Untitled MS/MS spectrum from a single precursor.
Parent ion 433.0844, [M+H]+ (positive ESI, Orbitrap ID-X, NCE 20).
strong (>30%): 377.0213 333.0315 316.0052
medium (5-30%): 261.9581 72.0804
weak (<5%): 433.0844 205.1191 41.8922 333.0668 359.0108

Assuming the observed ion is [M+H]+, M is 433.0844 - 1.0073 = 432.0771 Da.
The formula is C14H21IN6O2 (+0.1 ppm, RDBE 7).
Fragment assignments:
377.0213 C10H14IN6O2+, loss of butene (C4H8)
333.0315 C9H14IN6+, loss of C5H8O2 (Boc group as isobutene + CO2)
316.0052 C9H11IN5+, loss of C5H11NO2
261.9581 C5H5IN5+, loss of C9H17NO2
72.0804 C4H10N+, loss of C10H12IN5O2
Observed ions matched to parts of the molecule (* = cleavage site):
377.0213 *OC(=O)NCCCCn1nc(I)c2c(N)ncnc21
333.0315 *NCCCCn1nc(I)c2c(N)ncnc21
316.0052 *CCCCn1nc(I)c2c(N)ncnc21
261.9581 *n1nc(I)c2c(N)ncnc21
Spectrum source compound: CC(C)(C)OC(=O)NCCCCn1nc(I)c2c(N)ncnc21, C14H21IN6O2.
